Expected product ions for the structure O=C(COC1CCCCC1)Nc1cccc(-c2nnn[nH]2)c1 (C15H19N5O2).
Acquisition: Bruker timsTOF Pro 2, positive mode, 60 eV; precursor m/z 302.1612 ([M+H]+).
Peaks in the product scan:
# dominant (above 30% of base peak)
65.041, 105.057, 93.057, 92.050
